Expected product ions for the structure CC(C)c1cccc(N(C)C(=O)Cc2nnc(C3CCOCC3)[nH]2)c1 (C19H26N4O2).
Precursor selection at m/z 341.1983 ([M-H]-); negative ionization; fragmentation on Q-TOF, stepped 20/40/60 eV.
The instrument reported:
121.0644:4 136.0879:14 148.0874:3 162.0669:3 165.0906:4 166.0987:52 192.0782:21 254.1663:5 284.1775:80 341.1992:100
